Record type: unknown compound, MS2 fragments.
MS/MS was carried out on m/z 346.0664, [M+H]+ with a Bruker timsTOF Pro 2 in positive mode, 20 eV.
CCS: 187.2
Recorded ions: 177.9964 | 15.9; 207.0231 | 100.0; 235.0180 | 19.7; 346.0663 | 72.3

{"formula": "C16H12FN3O3S", "name": "N-(4-fluorophenyl)-2-{[2-(furan-2-yl)-1,3-thiazol-5-yl]formamido}acetamide", "smiles": "O=C(CNC(=O)c1cnc(-c2ccco2)s1)Nc1ccc(F)cc1"}
